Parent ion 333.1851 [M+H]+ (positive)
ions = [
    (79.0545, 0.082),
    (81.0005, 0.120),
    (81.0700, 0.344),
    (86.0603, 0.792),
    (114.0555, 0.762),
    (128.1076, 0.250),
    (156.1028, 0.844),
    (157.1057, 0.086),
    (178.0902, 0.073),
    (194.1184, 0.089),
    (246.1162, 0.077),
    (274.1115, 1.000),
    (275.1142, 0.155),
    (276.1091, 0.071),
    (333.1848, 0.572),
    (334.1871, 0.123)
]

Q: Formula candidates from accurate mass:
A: C10H23F3N6O3 (-1.7 ppm), C15H28N2O4S (+2.5 ppm), C8H23ClF2N10 (+4.4 ppm), C16H21FN6O (+5.2 ppm), C12H24N6O5 (-9.0 ppm); 35 CHNOPSFCl formulas within 10 ppm
Q: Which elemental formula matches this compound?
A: C15H28N2O4S
Q: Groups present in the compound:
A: amide; sulfone
Q: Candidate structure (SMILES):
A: C1(NC(=O)CCCC(=O)NC(C)C)CCCC(S(C)(=O)=O)C1
Q: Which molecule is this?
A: N'-(3-methanesulfonylcyclohexyl)-N-(propan-2-yl)pentanediamide
Q: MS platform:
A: Bruker timsTOF Pro 2
Q: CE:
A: 20/40/60 eV combined
Q: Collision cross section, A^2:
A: 179.0
